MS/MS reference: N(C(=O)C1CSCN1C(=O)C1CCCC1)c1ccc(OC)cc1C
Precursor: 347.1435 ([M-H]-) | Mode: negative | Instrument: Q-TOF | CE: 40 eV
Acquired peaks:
-----
205.098=100 [C11H13N2O2-]
190.075=72 [C10H10N2O2-]
222.060=53 [C11H12NO2S-]
148.041=40 [C8H6NO2-]
138.092=38 [C8H12NO-]
121.053=31 [C7H7NO-]
84.975=28 [C3HOS-]
207.036=22 [C10H9NO2S-]
152.072=15 [C8H10NO2-]
232.134=9
217.111=9
111.081=7 [C7H11O-]
136.076=7 [C8H10NO-]
251.085=6 [C12H15N2O2S-]
217.099=6 [C12H13N2O2-]
156.048=5 [C7H10NOS-]
-----
Ion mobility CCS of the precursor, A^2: 196.3
